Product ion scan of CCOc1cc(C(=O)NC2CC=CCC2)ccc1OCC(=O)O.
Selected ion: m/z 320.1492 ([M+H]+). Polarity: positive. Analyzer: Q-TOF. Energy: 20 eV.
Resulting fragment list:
81.070[5%]
151.076[16%]
194.082[4%]
223.060[51%]
240.087[24%]
320.150[100%]
CCS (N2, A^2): 181.8
